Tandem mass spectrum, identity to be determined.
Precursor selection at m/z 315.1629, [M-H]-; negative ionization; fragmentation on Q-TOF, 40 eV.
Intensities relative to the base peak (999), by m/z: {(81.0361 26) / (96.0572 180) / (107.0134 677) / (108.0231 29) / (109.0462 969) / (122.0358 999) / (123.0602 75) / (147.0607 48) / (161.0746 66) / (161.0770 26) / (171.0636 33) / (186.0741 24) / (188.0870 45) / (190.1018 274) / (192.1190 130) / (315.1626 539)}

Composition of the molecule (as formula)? C17H21FN4O. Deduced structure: Cc1cc(F)ccc1C1CCN(C(=O)Nc2ccnn2C)CC1.
